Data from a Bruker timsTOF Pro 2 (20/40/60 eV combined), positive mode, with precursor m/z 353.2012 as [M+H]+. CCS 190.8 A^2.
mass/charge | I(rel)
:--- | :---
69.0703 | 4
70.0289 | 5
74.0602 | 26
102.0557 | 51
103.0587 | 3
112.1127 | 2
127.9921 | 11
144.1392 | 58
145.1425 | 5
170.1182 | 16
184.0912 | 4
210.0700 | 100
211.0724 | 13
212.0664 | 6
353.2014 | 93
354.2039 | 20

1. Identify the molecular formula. C17H28N4O2S
2. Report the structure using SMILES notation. c1(C2CCCCC2)nnc(NC(=O)N(CCOC)C2CCCC2)s1
